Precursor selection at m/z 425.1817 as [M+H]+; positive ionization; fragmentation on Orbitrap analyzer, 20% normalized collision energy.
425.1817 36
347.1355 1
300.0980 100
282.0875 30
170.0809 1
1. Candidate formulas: C22H24N4O5 (-0.6 ppm), C21H32Cl2F2O2 (-0.8 ppm), C23H25FN4OS (+2.6 ppm); 80 CHNOPSFCl formulas within 5 ppm
2. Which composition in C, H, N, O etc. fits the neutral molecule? C22H24N4O5
3. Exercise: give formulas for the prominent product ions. 300.0980 C15H14N3O4+; 282.0875 C15H12N3O3+
4. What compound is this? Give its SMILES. COC(=O)C1CCN(C(=O)c2cn(C)c3c(=O)n(Cc4ccccc4)c(=O)[nH]c23)CC1
